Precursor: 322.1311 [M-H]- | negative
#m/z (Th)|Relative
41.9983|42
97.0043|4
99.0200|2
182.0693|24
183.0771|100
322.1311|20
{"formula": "C14H18FN5O3", "smiles": "O=C(NC1CCOCC1)N1CCN(c2ncc(F)cn2)C(=O)C1", "instrument": "Orbitrap ID-X, MSn scans merged into one pseudo-MS2", "collision_energy": "stepped or merged NCE 20/30/40/60"}
